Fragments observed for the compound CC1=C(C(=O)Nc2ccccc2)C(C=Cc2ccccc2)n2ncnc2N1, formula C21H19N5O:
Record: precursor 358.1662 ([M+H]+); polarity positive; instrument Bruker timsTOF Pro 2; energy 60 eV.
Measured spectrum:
Dominant (> 30 %) | 109.0512, 111.0305, 115.0545 [C9H7+], 152.0624 [C12H8+], 153.0680
Intermediate (5–30 %) | 77.0392 [C6H5+], 82.0406 [C3H4N3+], 85.0509 [C2H5N4+], 91.0547 [C7H7+], 118.0656 [C8H8N+], 127.0546, 128.0620, 129.0693, 141.0702, 151.0550 [C12H7+], 163.0615 [C7H7N4O+], 166.0659, 167.0732 [C12H9N+], 168.0811 [C12H10N+], 169.0885 [C12H11N+]
CCS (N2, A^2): 196.0
